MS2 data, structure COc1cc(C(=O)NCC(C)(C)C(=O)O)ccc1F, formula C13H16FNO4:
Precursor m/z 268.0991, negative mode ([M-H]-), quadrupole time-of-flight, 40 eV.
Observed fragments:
87.045 0.033 "C4H7O2-"
89.003 0.064 "C6HO-"
90.010 0.071 "C6H2O-"
110.018 0.830 "C6H3FO-"
125.041 0.299 "C7H6FO-"
168.047 1.000 "C8H7FNO2-"
Collision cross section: 161.7
